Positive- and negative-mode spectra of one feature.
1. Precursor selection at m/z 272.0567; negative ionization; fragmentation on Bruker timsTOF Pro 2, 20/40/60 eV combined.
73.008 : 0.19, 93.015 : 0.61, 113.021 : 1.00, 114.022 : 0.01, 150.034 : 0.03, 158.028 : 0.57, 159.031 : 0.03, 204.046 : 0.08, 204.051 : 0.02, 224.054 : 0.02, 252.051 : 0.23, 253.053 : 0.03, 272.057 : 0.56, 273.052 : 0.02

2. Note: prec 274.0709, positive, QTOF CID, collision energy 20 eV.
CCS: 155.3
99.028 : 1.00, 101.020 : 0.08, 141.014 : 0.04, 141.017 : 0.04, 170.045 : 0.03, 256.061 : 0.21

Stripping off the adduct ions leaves 273.0640 from 272.0567 as [M-H]-; 273.0636 from 274.0709 as [M+H]+.
1. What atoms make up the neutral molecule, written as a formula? C12H13F2NO2S
2. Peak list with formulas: from the [M-H]- precursor, 252.051 C12H11FNO2S-; 158.028 C6H8NO2S-; 113.021 C6H3F2-; 93.015 C6H2F-; 73.008 C6H-
3. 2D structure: O=C(NCC1(O)CCSC1)c1cccc(F)c1F
